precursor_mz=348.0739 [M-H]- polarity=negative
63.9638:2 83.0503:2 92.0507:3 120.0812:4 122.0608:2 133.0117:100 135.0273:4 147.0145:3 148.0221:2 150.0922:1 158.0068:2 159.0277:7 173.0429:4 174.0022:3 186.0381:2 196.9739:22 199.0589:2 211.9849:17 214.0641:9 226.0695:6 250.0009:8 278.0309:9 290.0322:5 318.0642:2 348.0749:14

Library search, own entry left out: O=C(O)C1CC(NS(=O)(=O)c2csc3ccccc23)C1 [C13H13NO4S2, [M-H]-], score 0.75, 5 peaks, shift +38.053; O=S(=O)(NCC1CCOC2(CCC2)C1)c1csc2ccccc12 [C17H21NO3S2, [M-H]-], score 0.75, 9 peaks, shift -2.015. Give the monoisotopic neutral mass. 349.0806. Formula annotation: C17H19NO3S2. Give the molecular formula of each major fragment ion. 278.0309 C13H12NO2S2-; 250.0009 C11H8NO2S2-; 211.9849 C8H6NO2S2-; 196.9739 C8H5O2S2-; 133.0117 C8H5S-. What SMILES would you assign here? O=S(=O)(NC1C2CCOC2C12CCC2)c1csc2ccccc12. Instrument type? Bruker timsTOF Pro 2. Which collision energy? 40 eV. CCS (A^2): 176.7.
